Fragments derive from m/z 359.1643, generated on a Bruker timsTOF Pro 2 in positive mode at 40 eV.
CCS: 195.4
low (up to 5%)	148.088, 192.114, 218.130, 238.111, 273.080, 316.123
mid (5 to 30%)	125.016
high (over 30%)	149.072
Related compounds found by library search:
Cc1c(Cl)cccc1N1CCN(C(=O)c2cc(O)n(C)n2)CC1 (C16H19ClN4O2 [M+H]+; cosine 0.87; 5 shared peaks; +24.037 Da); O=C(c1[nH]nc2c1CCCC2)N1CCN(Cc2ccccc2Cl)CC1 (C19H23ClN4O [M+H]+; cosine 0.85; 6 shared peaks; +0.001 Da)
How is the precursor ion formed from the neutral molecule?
[M+H]+
Neutral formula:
C19H23ClN4O
Structure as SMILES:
Cn1nc(C(=O)N2CCN(Cc3cccc(Cl)c3)CC2)cc1C1CC1
Any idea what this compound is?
1-[(3-chlorophenyl)methyl]-4-(5-cyclopropyl-1-methyl-1H-pyrazole-3-carbonyl)piperazine
